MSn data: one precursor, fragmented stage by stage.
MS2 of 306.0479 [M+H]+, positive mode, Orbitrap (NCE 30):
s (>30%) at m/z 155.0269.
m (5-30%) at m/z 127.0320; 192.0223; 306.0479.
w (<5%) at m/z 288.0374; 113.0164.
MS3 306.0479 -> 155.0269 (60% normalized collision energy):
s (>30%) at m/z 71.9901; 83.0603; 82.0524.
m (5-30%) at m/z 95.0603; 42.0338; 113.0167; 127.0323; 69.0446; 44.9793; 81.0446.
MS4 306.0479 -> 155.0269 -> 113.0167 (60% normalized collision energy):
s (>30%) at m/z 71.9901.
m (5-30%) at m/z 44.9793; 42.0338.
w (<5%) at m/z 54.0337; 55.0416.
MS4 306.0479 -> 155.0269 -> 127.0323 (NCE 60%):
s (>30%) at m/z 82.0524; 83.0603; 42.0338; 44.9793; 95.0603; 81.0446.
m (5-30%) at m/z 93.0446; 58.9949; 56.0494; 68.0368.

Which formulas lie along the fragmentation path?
C12H12N5OS2+ -(C6H5N3S)-> C6H7N2OS+ -(C2H2O)-> C4H5N2S+
C12H12N5OS2+ -(C6H5N3S)-> C6H7N2OS+ -(CO)-> C5H7N2S+
Neutral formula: C12H11N5OS2
Best-matching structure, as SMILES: Cn1ccnc1SCC(=O)Nc1cccc2nsnc12
